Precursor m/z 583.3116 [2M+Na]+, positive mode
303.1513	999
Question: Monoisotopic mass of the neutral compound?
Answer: 280.1609
Question: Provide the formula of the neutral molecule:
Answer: C15H24N2OS
Question: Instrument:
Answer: Bruker timsTOF Pro 2
Question: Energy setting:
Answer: 20/40/60 eV combined
Question: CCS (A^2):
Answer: 238.4
